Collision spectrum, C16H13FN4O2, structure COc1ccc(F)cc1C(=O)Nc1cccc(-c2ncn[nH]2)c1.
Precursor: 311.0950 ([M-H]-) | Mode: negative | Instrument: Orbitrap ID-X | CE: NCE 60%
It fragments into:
41.9980	88
91.0183	27
95.0296	247
111.0246	97
115.0296	25
117.0452	38
130.0529	24
131.0482	40
142.0403	142
156.0321	30
157.0399	73
158.0590	254
183.0120	182
185.0460	999
